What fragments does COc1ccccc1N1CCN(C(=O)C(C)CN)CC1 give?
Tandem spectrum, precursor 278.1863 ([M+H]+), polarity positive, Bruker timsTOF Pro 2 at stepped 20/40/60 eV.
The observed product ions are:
91.0551 21
118.0658 69
120.0453 287
121.0538 107
126.0921 27
133.0530 24
134.0606 60
135.0682 28
136.0763 43
148.0766 29
150.0921 288
155.1186 30
190.1106 26
191.1179 37
193.1343 999
219.1137 73
231.1496 25
261.1602 659
278.1870 562
